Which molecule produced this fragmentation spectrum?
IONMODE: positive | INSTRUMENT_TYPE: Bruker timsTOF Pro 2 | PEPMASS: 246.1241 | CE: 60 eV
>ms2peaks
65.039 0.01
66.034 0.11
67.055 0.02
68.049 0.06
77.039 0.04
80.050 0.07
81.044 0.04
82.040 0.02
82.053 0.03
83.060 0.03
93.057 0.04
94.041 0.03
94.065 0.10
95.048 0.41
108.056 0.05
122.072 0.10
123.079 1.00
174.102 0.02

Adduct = [M+H]+
Precursor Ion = C13H16N3O2+
Formula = C13H15N3O2
Rdbe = 8
Smiles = COc1ccc(OCc2nnc3n2CCC3)cc1
Name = 3-[(4-methoxyphenoxy)methyl]-5H,6H,7H-pyrrolo[2,1-c][1,2,4]triazole
